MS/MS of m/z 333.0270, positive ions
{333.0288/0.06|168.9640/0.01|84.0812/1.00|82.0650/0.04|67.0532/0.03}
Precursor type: [M+H]+
Deduce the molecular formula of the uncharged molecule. C12H17BrN2O2S
What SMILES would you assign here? Cc1cccc(S(=O)(=O)NC(CN)C2CC2)c1Br
What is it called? N-(2-amino-1-cyclopropylethyl)-2-bromo-3-methylbenzene-1-sulfonamide
MS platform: Bruker timsTOF Pro 2
Which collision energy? 20/40/60 eV combined
CCS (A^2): 165.9
